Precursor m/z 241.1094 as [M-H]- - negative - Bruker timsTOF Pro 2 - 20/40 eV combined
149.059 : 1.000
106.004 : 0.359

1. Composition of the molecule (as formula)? C13H14N4O
2. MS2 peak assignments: 149.059 C7H7N3O-, 106.004 C4N3O-
3. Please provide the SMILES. CCCc1nc(C#N)c(NCc2cccnc2)o1
